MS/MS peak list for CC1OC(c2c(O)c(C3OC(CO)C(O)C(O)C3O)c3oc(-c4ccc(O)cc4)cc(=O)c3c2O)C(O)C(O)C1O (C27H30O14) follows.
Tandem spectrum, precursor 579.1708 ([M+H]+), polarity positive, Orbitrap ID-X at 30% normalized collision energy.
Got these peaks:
m/z 337.0707 intensidad 36,
m/z 355.0809 intensidad 30,
m/z 379.0814 intensidad 43,
m/z 405.0974 intensidad 58,
m/z 423.1080 intensidad 100,
m/z 441.1178 intensidad 30,
m/z 481.1130 intensidad 19,
m/z 525.1396 intensidad 35
